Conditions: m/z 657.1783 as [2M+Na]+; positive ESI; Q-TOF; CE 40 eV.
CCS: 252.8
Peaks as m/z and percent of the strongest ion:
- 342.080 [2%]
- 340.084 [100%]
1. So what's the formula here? C13H19NO6S
